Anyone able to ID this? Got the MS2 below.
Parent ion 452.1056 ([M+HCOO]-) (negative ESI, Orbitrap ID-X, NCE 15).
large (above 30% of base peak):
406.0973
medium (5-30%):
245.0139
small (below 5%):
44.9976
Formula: C19H22ClN3O3S
Groups: aniline nitrogen, sulfonamide, urea, benzene ring, aryl chloride
Smiles: O=C(NCCCc1ccccc1)Nc1ccc(Cl)c(N2CCCS2(=O)=O)c1
